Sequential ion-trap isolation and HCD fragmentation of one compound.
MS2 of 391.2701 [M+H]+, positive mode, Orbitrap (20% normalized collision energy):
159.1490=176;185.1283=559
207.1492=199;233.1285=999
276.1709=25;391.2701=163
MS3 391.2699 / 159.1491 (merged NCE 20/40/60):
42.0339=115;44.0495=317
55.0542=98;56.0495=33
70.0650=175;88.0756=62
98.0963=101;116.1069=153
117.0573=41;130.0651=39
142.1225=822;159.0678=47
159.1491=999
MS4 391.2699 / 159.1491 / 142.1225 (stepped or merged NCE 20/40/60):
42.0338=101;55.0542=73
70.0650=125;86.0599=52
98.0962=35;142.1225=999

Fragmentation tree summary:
C21H35N4O3+, minus C13H16N2O2 gives C8H19N2O+, minus H3N gives C8H16NO+
Question: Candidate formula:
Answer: C21H34N4O3
Question: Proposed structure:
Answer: C1(C)(C)CN(CCNC(=O)NC2CCN(c3ccccc3OC)CC2)CCO1
